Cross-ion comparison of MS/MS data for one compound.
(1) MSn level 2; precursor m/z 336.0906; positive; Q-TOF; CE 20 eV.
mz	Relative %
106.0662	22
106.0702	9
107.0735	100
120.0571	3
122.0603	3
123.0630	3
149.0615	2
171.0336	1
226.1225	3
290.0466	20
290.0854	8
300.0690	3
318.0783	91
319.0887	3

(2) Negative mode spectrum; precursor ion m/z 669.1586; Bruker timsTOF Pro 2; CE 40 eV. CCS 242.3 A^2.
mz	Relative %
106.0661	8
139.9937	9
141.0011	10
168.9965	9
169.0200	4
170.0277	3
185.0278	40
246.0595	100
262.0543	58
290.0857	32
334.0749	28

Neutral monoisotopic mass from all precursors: 335.0833 from 336.0906 as [M+H]+, 335.0829 from 669.1586 as [2M-H]-.
1. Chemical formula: C16H17NO5S
2. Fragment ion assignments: from the [2M-H]- precursor, 334.0749 C16H16NO5S-, 290.0857 C15H16NO3S-, 262.0543 C13H12NO3S-, 246.0595 C13H12NO2S-, 185.0278 C8H9O3S-
3. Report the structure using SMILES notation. c1cc(C)ccc1NS(=O)(=O)c1ccc(OCC)c(C(=O)O)c1
4. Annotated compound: 2-ethoxy-5-[(4-methylphenyl)sulfamoyl]benzoic acid
